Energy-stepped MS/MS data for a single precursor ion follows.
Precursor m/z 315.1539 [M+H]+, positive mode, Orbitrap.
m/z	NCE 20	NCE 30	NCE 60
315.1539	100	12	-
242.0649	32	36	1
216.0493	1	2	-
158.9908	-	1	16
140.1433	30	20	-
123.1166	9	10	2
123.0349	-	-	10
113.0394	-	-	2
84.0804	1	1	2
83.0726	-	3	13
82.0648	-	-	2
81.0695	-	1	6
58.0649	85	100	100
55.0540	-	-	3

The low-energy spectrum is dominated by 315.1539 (C15H24FN2O2S+), the high-energy spectrum by 58.0649 (C3H8N+).
Question: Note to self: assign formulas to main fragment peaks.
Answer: 242.0649 C11H13FNO2S+, 158.9908 C6H4FO2S+, 140.1433 C9H18N+, 83.0726 C5H9N+, 58.0649 C3H8N+
Question: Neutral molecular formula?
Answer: C15H23FN2O2S
Question: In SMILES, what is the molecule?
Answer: CC1(C)CC(NS(=O)(=O)c2ccccc2F)CC(C)(C)N1
Question: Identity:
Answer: 2-fluoro-N-(2,2,6,6-tetramethylpiperidin-4-yl)benzenesulfonamide
